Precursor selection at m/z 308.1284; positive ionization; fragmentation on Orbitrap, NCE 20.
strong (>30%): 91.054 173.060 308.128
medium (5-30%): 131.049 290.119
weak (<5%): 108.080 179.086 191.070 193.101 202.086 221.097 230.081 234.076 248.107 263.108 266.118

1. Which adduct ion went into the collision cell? [M+H]+
2. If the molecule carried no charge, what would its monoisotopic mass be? 307.1208
3. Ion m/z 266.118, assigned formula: C17H16NO2+
4. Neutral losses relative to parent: H2O (water) to 290.119
5. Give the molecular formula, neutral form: C19H17NO3
6. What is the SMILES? CC(=O)C1=C(O)C(=O)N(Cc2ccccc2)C1c1ccccc1
